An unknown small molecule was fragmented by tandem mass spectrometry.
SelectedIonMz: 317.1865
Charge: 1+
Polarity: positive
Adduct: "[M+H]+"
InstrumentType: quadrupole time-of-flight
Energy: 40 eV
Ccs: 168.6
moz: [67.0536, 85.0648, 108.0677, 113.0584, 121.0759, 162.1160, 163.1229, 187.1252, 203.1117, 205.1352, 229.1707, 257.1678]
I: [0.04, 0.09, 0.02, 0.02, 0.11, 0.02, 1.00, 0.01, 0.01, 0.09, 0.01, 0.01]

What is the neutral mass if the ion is [M+H]+? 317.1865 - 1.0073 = 316.1792 Da.
Elemental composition C18H24N2O3 (+1.7 ppm, RDBE 8), picked from 24 formulas within 10 ppm.
Consistent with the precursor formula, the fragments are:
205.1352 C12H17N2O+, loss of C6H8O2
163.1229 C10H15N2+, loss of C8H10O3
121.0759 C7H9N2+, loss of C11H16O3
85.0648 C5H9O+, loss of C13H16N2O2
67.0536 C5H7+, loss of C13H18N2O3
Answer: C18H24N2O3, CC(=O)N1CC(C)CN(C(=O)C2CCCOC2)c2ccccc21
